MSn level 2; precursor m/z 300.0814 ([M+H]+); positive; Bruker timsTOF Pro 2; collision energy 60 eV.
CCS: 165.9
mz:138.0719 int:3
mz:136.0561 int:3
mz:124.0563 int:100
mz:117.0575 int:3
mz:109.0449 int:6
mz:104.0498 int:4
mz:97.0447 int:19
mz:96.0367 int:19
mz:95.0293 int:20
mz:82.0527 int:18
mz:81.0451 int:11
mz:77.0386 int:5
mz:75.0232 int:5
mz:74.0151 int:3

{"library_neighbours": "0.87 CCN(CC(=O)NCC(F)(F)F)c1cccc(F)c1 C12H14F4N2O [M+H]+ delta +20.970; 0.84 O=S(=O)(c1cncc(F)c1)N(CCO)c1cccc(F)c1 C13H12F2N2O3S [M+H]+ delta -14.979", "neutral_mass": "299.0740", "formula": "C12H14FN3O3S", "fragments": "124.0563 C7H7FN+; 96.0367 C6H5F+; 95.0293 C6H4F+", "diagnostic_ions": "109.0449 = fluorobenzyl; 77.0386 = phenyl", "rdbe": "7", "groups": "alcohol; aniline nitrogen; sulfonamide; benzene ring; pyrazole; aryl fluoride", "smiles": "Cn1cc(S(=O)(=O)N(CCO)c2cccc(F)c2)cn1"}
